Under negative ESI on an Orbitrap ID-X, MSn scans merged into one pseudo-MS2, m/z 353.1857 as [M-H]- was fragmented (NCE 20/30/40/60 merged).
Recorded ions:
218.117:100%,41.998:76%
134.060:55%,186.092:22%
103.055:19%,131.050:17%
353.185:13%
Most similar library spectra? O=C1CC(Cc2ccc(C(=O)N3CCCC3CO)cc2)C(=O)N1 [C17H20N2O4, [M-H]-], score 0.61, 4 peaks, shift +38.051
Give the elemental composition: C21H26N2O3
Which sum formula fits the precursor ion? C21H25N2O3-
SMILES: COCCCNC(=O)C(Cc1ccccc1)NC(=O)c1ccc(C)cc1
